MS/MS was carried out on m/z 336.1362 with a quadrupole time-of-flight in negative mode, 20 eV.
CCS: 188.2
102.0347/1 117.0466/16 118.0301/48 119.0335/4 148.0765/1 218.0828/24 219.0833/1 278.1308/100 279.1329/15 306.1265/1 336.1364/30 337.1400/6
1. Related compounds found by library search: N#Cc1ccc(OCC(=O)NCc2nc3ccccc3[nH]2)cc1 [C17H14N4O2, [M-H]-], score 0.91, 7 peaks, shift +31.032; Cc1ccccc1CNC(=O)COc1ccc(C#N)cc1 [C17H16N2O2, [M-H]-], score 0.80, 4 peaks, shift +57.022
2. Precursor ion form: [M-H]-
3. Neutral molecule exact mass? 337.1426
4. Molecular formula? C19H19N3O3
5. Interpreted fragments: 278.1308 C17H16N3O-; 218.0828 C12H12NO3-; 118.0301 C7H4NO-; 117.0466 C7H5N2-
6. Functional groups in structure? amide; nitrile; benzene ring; pyridine
7. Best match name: 2-(4-cyanophenoxy)-N-{[2-(cyclopropylmethoxy)pyridin-4-yl]methyl}acetamide
8. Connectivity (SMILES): N#Cc1ccc(OCC(=O)NCc2ccnc(OCC3CC3)c2)cc1
